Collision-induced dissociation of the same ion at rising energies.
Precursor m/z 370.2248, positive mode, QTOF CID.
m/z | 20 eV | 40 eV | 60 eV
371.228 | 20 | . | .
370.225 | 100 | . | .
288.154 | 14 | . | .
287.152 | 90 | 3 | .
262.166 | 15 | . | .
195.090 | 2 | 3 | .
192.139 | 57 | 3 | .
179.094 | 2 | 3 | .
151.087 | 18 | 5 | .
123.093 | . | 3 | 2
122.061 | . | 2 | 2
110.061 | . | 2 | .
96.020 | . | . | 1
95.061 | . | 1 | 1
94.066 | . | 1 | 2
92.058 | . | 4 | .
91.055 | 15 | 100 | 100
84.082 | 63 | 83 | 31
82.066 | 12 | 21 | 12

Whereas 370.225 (C20H28N5O2+) is the most intense fragment under gentle conditions, 91.055 (C7H7+) prevails under harsh ones.
Precursor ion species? [M+H]+
Chemical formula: C20H27N5O2
Can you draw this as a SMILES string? O=C(c1cn(C2CCNCC2)nn1)N1CCC(OCc2ccccc2)CC1
Chemical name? 4-(benzyloxy)-1-[1-(piperidin-4-yl)-1H-1,2,3-triazole-4-carbonyl]piperidine
